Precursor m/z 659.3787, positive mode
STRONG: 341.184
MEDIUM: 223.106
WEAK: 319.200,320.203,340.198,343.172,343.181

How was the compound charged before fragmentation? [2M+Na]+. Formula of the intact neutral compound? C18H26N2O3. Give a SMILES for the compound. C(NC(=O)COC1CCCCC1C)c1cccc(C(=O)NC)c1. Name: N-methyl-3-({2-[(2-methylcyclohexyl)oxy]acetamido}methyl)benzamide. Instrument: Bruker timsTOF Pro 2. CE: 20 eV. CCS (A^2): 259.6.
